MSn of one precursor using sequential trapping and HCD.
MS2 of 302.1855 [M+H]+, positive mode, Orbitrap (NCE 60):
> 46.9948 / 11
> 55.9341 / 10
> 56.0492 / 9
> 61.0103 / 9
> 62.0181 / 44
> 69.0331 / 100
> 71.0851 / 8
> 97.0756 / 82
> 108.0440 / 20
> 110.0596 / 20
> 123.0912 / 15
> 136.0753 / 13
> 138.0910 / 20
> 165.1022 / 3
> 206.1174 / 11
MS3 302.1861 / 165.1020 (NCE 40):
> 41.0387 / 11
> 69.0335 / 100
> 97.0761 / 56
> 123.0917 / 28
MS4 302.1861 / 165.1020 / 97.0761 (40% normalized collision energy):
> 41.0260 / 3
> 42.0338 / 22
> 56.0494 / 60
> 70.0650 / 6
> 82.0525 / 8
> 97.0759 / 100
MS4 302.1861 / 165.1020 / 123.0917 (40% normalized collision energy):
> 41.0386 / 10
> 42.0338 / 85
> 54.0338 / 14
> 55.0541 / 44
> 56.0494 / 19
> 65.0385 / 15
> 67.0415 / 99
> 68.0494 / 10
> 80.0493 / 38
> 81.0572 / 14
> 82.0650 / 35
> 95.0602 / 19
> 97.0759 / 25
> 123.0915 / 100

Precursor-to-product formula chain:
C17H24N3O2+, minus C8H11NO gives C9H13N2O+, minus C4H4O gives C5H9N2+
C17H24N3O2+, minus C8H11NO gives C9H13N2O+, minus C2H2O gives C7H11N2+
{"formula": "C17H23N3O2", "smiles": "CCOc1ccc(NC(=O)CC(C)n2nc(C)cc2C)cc1"}
